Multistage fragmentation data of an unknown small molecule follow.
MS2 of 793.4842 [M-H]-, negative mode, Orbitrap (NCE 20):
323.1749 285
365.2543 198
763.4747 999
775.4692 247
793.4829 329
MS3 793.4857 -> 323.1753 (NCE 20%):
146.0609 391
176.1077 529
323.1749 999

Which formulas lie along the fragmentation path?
C43H65N6O8- -(C23H42N4O6)-> C20H23N2O2-
Molecular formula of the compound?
C43H66N6O8
Top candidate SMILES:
CCN(CC)CCCCC(NC(=O)C(CC(C)C)NC(=O)C(C)NC(=O)C(Cc1ccccc1)NC(=O)c1ccc(C(C)(C)C)cc1)C(=O)NC(CO)C(=O)OC
